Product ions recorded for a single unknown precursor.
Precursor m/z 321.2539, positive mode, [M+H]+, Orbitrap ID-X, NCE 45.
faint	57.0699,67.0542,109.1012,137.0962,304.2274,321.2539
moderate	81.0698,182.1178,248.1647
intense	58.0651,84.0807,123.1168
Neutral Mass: 320.2464
Precursor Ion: C19H33N2O2+
Fragments: 248.1647 C15H22NO2+, 123.1168 C9H15+, 84.0807 C5H10N+, 81.0698 C6H9+, 58.0651 C3H8N+
Diagnostic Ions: 84.0807 = tetrahydropyridinium (piperidine type), 57.0699 = butyl cation
Formula: C19H32N2O2
Rdbe: 5
Groups: amide, ketone, secondary amine, piperidine
Smiles: CC1(C)CC(NC(=O)C2CC3CCCC(C2)C3=O)CC(C)(C)N1
